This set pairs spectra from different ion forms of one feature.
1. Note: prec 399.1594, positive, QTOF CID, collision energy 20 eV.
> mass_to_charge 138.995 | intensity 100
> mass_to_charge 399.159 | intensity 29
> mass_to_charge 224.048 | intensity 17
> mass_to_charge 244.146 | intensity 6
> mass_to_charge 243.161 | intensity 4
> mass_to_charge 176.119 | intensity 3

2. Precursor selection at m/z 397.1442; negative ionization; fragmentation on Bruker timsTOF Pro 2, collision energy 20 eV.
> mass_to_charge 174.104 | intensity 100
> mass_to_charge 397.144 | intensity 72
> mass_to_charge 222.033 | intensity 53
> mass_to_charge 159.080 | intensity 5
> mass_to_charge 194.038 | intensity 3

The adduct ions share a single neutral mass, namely 398.1521 from 399.1594 as [M+H]+; 398.1515 from 397.1442 as [M-H]-.
{"formula": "C21H23ClN4O2", "fragments": "from the [M+H]+ precursor, 243.161 C14H19N4+; 224.048 C11H11ClNO2+; 176.119 C10H14N3+; 138.995 C7H4ClO+", "smiles": "Cc1cc(NC(=O)CCCNC(=O)c2ccc(Cl)cc2)c(C#N)cc1N(C)C"}
